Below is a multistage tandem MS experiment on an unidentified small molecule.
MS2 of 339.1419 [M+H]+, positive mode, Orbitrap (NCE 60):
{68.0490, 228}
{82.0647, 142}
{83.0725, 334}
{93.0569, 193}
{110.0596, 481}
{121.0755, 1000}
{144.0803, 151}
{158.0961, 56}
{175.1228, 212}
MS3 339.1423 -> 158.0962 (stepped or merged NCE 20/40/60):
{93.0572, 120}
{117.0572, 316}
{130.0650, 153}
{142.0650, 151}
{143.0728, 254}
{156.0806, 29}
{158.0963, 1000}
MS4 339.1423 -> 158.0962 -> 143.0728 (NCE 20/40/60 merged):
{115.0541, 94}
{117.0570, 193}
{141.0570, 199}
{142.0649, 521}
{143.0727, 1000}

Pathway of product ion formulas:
C16H18F3N4O+ -(C5H6F3N3O)-> C11H12N+ -(CH3)-> C10H9N+
Question: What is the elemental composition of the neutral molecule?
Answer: C16H17F3N4O
Question: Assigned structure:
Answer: FC(F)(F)c1ccnc(OC2CCN(Cc3ccccn3)CC2)n1
